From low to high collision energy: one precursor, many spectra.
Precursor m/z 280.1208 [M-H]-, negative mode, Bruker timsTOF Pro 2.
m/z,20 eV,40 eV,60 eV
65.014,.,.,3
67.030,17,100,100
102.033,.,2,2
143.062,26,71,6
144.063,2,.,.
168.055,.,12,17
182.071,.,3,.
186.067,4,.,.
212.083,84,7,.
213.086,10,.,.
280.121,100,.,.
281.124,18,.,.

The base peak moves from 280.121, C15H14N5O-, at the lowest energy to 67.030, C3H3N2-, at the highest.
Q: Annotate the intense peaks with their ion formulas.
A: 212.083 C12H10N3O-, 168.055 C10H6N3-, 143.062 C9H7N2-, 67.030 C3H3N2-
Q: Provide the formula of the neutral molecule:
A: C15H15N5O
Q: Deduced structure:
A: n1[nH]c(-c2ccccc2)cc1C(=O)NCCn1ccnc1
